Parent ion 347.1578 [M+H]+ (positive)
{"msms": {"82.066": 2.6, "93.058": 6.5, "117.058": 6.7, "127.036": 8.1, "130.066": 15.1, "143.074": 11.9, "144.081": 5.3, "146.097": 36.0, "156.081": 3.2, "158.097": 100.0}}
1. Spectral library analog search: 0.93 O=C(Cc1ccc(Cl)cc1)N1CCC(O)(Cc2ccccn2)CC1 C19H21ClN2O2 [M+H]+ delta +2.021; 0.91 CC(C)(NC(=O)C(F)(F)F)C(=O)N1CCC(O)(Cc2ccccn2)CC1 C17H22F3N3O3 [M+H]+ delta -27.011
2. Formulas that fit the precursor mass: C11H19FN8O4 (-2.3 ppm), C19H20F2N2O2 (+3.6 ppm), C21H27ClS (-4.8 ppm), C12H17F3N8O (+8.0 ppm), C14H29ClFO4P (+8.4 ppm); 65 CHNOPSFCl formulas within 10 ppm
3. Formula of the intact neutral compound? C19H20F2N2O2
4. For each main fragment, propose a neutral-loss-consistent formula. 156.081 C11H10N+, 144.081 C10H10N+, 127.036 C7H5F2+
5. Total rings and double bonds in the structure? 10
6. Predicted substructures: amide, alcohol, benzene ring, pyridine, piperidine, aryl fluoride
7. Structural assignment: O=C(Cc1ccc(F)c(F)c1)N1CCC(O)(Cc2ccccn2)CC1
8. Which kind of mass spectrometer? Bruker timsTOF Pro 2
9. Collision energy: 40 eV
10. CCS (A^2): 173.3
